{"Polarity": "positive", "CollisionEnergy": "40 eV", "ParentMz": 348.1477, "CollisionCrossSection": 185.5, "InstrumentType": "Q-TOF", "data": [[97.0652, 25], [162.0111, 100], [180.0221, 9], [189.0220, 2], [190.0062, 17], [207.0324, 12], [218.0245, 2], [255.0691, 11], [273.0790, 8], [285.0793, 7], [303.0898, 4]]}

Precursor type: [M+H]+
Monoisotopic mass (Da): 347.1401
The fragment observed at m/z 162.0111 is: C9H5ClN+
Lost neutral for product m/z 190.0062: C8H18N2O
State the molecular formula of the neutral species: C18H22ClN3O2
Proposed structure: CN(C)C1(CNC(=O)c2ccc3ccc(Cl)cc3n2)CCOCC1
